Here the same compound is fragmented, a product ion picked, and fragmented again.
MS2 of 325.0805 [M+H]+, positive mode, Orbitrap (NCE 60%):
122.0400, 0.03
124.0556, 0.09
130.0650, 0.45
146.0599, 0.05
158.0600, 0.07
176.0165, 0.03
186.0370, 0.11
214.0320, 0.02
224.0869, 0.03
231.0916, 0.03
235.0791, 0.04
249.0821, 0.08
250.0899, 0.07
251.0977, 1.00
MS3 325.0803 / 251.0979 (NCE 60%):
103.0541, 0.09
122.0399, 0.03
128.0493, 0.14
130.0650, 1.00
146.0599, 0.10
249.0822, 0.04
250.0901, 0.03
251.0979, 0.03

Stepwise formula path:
C18H14FN2OS+, minus C2H2OS gives C16H12FN2+
1. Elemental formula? C18H13FN2OS
2. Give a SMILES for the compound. O=C1CSC(c2ccc3ccccc3n2)N1c1ccc(F)cc1
3. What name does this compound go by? 3-(4-fluorophenyl)-2-(2-quinolinyl)-1,3-thiazolidin-4-one
